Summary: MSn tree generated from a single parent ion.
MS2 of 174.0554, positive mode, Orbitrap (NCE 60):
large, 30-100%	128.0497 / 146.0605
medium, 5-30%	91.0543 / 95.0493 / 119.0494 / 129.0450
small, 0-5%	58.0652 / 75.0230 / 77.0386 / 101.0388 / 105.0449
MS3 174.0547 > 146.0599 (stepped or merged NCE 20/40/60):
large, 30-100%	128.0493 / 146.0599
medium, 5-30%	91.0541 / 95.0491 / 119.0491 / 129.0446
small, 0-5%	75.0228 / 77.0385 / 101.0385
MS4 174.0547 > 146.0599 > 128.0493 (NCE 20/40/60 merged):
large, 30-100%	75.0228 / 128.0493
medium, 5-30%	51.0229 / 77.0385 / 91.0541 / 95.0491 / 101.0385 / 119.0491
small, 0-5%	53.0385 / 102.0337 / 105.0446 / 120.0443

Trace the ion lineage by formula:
C10H8NO2+ -(CO)-> C9H8NO+ -(H2O)-> C9H6N+
1. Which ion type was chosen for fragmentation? [M+H]+
2. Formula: C10H7NO2
3. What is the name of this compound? Quinoline-2-carboxylic acid
4. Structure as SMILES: O=C(O)c1ccc2ccccc2n1
